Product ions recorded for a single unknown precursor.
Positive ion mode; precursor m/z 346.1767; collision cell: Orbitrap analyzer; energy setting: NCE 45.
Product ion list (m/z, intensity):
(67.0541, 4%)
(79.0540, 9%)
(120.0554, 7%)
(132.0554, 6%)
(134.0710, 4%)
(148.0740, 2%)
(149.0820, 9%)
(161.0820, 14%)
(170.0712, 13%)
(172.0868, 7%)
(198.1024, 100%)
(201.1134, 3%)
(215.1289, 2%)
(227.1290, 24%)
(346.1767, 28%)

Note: [M+H]+ assumed; M = 346.1767 - 1.0073 = 345.1694 Da.
Candidate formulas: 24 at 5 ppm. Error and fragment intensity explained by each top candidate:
C9H25FN7O4P +1.3 ppm, 65%
C18H23N3O4 +1.6 ppm, 73%
C11H20F5N7 -1.8 ppm, 70%
C19H19N7 -2.2 ppm, 100%
m/z 161.0820 cannot arise from C18H23N3O4, but from C19H19N7 it is readily C8H9N4+.
Looks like C19H19N7 is the answer: fragments fit, -2.2 ppm, RDBE 14.
Key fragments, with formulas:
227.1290 C13H15N4+, loss of C6H5N3
198.1024 C12H12N3+, loss of C7H8N4
172.0868 C10H10N3+, loss of C9H10N4
170.0712 C10H8N3+, loss of C9H12N4
161.0820 C8H9N4+, loss of C11H11N3
149.0820 C7H9N4+, loss of C12H11N3
79.0540 C6H7+, loss of C13H13N7
Fragment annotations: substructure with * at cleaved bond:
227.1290 *CC1CCN(c2nc3cccnc3n2C)C1C*
198.1024 *CCC1CN(c2ccc(C#N)cn2)CC1*
172.0868 *C1CN(c2ccc(C#N)cn2)CC1*
170.0712 *C1CN(c2ccc(C#N)cn2)CC1*
Identity: 6-(1-{3-methyl-3H-imidazo[4,5-b]pyridin-2-yl}-octahydropyrrolo[2,3-c]pyrrol-5-yl)pyridine-3-carbonitrile, C19H19N7, structure Cn1c(N2CCC3CN(c4ccc(C#N)cn4)CC32)nc2cccnc21.
The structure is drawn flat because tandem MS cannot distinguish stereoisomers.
